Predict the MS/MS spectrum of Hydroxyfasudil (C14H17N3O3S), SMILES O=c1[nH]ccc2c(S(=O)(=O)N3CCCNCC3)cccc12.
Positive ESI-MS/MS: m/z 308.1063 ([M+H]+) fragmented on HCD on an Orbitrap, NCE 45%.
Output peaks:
masses = { 99.0914,144.0442,70.0649,68.0493,44.0494,58.0650,69.0571,85.0758 };
heights = { 1.00,0.34,0.26,0.25,0.25,0.21,0.17,0.15 };
assignment = ["C5H11N2+","C9H6NO+","C4H8N+","C4H6N+","C2H6N+","C3H8N+","C4H7N+","C4H9N2+"]
